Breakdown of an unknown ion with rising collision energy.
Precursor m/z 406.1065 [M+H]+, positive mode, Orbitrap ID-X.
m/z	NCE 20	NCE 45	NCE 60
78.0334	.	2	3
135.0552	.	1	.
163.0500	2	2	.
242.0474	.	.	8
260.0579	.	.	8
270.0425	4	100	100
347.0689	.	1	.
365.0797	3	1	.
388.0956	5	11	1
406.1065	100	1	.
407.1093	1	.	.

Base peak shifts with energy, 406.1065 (C21H17ClN5O2+) first, then 270.0425 (C14H9ClN3O+) at the top of the ramp.
Q: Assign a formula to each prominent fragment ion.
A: 388.0956 C21H15ClN5O+; 270.0425 C14H9ClN3O+
Q: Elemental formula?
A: C21H16ClN5O2
Q: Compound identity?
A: 4-{2-[(4-CHLOROPHENYL)AMINO]-1H-1,3-BENZODIAZOLE-5-CARBONYL}-N-METHYLPYRIDINE-2-CARBOXAMIDE
Q: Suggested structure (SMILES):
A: CNC(=O)c1cc(C(=O)c2ccc3nc(Nc4ccc(Cl)cc4)[nH]c3c2)ccn1
